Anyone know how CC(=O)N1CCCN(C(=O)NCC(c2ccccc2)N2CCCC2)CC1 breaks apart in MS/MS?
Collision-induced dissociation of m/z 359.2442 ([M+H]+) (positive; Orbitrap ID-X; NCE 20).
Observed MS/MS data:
**DOMINANT** 288.1707 [C16H22N3O2+]; 359.2437 [C20H31N4O2+]
**INTERMEDIATE** 143.1178 [C7H15N2O+]; 217.1337 [C13H17N2O+]
**MINOR** 127.0865 [C6H11N2O+]; 146.0599 [C9H8NO+]
